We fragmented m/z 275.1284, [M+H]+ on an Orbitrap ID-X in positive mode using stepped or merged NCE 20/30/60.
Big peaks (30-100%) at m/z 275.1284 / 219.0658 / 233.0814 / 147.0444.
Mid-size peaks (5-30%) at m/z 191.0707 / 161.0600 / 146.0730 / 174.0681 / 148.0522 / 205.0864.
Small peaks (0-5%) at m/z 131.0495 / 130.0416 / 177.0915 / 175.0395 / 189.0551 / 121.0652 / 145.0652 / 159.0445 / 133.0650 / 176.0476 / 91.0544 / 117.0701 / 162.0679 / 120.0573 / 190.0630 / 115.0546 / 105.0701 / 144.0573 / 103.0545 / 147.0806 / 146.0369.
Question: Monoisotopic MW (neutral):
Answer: 274.1205
Question: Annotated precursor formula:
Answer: C16H19O4+
Question: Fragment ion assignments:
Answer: 233.0814 C13H13O4+, 205.0864 C12H13O3+, 175.0395 C10H7O3+, 161.0600 C10H9O2+, 148.0522 C9H8O2+, 147.0444 C9H7O2+, 131.0495 C9H7O+, 130.0416 C9H6O+
Question: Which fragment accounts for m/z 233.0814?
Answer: C13H13O4+
Question: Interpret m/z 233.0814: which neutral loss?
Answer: C3H6
Question: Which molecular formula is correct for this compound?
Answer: C16H18O4
Question: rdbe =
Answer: 8
Question: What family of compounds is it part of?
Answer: Phenylpropanoids and polyketides > Coumarins and derivatives
Question: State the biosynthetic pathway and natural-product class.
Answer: Shikimates and Phenylpropanoids / Coumarins / Simple coumarins
Question: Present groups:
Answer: methoxy, benzene ring
Question: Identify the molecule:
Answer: Rutacultin
Question: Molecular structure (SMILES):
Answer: C=CC(C)(C)c1cc2cc(OC)c(OC)cc2oc1=O
Question: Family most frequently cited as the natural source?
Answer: Rutaceae
